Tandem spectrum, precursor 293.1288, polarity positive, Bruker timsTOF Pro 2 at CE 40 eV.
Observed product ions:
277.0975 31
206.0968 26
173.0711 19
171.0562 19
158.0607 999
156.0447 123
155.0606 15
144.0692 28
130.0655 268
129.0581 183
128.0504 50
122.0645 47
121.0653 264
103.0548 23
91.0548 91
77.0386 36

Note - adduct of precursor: [M+H]+. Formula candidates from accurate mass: C11H21F4O2P (0.0 ppm), C12H21ClF4O (-0.6 ppm), C18H16N2O2 (+1.2 ppm), C15H17FN2O3 (-2.7 ppm), C16H21O3P (-4.5 ppm); 30 CHNOPSFCl formulas within 10 ppm. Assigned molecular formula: C18H16N2O2. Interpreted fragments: 158.0607 C10H8NO+, 156.0447 C10H6NO+, 130.0655 C9H8N+, 129.0581 C9H7N+, 121.0653 C8H9O+. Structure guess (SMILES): COc1cccc(CNC(=O)c2cccc3ncccc23)c1.
